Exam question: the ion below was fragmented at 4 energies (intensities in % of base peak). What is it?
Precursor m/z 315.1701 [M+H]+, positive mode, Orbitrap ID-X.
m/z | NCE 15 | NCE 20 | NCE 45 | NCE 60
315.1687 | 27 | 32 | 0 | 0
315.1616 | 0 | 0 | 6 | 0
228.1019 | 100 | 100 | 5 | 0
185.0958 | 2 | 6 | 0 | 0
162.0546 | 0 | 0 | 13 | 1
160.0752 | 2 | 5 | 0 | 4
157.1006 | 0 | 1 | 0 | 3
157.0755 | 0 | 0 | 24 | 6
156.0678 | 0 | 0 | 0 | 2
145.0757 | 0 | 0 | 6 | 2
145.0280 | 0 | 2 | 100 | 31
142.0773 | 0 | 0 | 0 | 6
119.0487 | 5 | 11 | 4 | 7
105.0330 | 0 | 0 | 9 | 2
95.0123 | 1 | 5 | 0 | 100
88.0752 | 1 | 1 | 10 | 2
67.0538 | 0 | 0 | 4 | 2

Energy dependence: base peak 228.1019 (C14H14NO2+) at low CE -> 95.0123 (C5H3O2+) at high CE.
Assign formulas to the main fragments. 228.1019 C14H14NO2+; 162.0546 C9H8NO2+; 157.0755 C10H9N2+; 95.0123 C5H3O2+; 88.0752 C4H10NO+
Formula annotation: C18H22N2O3
Give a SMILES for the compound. Cc1ccc(C(CNC(=O)c2ccco2)N2CCOCC2)cc1
